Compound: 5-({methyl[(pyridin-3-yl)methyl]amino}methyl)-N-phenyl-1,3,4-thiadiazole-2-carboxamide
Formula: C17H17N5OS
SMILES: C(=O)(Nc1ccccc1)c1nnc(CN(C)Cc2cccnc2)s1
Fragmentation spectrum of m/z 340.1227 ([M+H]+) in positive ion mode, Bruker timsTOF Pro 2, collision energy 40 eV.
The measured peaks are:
s (>30%) at m/z 92.050 / 135.092.
m (5-30%) at m/z 159.045.
w (<5%) at m/z 94.065.
Ion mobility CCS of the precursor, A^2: 179.3
